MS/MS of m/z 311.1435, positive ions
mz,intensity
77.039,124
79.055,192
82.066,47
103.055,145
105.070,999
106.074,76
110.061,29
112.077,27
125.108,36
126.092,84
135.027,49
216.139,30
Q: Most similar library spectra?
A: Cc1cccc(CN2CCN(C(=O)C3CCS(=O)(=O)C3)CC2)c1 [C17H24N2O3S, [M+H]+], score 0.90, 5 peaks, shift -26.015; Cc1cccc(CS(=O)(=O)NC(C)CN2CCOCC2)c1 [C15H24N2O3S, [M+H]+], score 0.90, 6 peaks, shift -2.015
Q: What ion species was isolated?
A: [M+H]+
Q: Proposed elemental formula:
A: C15H22N2O3S
Q: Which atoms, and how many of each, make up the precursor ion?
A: C15H23N2O3S+
Q: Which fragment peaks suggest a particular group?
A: 77.039 = phenyl
Q: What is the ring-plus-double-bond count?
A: 6
Q: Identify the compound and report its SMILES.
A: CCc1ccccc1S(=O)(=O)NCC1CCN(C)C(=O)C1
Q: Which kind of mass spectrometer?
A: Bruker timsTOF Pro 2
Q: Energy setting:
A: 40 eV
